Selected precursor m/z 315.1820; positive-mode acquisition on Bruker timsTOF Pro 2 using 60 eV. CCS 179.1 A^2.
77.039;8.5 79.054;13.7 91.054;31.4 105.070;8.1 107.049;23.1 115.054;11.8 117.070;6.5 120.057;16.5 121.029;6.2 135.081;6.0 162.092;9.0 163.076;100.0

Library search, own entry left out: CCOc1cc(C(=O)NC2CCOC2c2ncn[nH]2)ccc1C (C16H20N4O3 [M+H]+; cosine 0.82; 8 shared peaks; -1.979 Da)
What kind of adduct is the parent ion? [M+H]+
Proposed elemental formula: C17H22N4O2
Note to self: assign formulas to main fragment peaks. 163.076 C10H11O2+; 120.057 C6H6N3+; 91.054 C7H7+
Marker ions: 91.054 = benzyl/tropylium, 77.039 = phenyl
RDBE: 9
List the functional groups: amide; phenol; benzene ring
Best-matching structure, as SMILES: CC(C)c1ccc(O)c(C(=O)NCCn2cnnc2C2CC2)c1
